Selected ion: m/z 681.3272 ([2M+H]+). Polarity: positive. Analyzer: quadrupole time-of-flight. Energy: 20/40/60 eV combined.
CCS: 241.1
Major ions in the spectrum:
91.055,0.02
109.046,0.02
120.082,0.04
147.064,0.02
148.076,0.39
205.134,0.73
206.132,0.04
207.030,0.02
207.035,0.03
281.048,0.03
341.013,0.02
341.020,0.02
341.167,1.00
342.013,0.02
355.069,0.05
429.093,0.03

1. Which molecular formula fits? C20H21FN2O2
2. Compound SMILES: CNC(=O)c1ccc(CN(C(=O)Cc2ccccc2F)C2CC2)cc1
3. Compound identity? 4-{[N-cyclopropyl-2-(2-fluorophenyl)acetamido]methyl}-N-methylbenzamide
